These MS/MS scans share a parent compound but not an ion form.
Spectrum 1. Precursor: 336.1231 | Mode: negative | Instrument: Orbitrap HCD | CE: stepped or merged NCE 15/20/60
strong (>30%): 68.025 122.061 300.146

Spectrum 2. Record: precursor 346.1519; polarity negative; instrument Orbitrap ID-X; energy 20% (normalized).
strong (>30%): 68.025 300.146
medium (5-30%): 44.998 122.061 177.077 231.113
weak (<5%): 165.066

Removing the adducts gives 301.1537 from 336.1231 as [M+Cl]-, 301.1537 from 346.1519 as [M+HCOO]-.
Predicted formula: C15H19N5O2
Which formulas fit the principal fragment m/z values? from the [M+HCOO]- precursor, 300.146 C15H18N5O2-, 231.113 C13H15N2O2-, 177.077 C8H9N4O-, 122.061 C7H8NO-, 68.025 C2H2N3-
Structure, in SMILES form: COc1cccc(NC(=O)N2CCCC2Cn2cncn2)c1
